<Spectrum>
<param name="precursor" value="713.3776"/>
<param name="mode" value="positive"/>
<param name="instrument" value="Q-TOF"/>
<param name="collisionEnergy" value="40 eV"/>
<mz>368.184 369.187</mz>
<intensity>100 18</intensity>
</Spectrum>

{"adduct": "[2M+Na]+", "formula": "C20H27NO4", "precursor_ion": "C40H54N2NaO8+"}
